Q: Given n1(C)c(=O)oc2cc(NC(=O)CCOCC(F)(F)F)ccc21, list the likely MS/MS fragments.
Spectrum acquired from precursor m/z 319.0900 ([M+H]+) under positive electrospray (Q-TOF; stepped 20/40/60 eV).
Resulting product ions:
# <5%
83.0113; 91.0424; 93.0580; 95.0615; 108.0454; 147.0927; 149.0471
# 5-30%
92.0505; 113.0217; 119.0633; 121.0770; 150.0443; 155.0322; 175.0873; 177.0669; 191.0458; 219.0769
# >30%
163.0511; 165.0663; 319.0910
